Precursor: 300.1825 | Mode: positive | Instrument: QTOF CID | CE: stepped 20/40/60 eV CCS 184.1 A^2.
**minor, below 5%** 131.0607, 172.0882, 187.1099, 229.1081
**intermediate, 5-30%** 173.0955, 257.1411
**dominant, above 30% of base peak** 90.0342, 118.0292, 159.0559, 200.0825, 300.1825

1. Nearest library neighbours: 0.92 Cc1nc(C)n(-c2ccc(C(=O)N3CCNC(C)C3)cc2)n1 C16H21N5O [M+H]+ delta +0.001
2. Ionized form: [M+H]+
3. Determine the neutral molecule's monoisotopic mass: 299.1746
4. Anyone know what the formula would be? C16H21N5O
5. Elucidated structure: Cc1nc(C)n(-c2ccc(C(=O)N3CCCNCC3)cc2)n1
